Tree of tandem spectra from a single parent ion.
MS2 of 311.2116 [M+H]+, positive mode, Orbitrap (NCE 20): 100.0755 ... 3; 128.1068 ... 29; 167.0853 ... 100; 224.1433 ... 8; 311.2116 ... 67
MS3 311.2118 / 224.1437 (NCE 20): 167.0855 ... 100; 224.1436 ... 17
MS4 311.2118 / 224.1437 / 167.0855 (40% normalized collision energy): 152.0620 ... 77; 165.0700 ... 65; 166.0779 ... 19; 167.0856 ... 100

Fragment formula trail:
C20H27N2O+, minus C4H9NO gives C16H18N+, minus C3H7N gives C13H11+
formula	C20H26N2O
smiles	c1ccc(-c2ccc(CNCCCN3CCOCC3)cc2)cc1
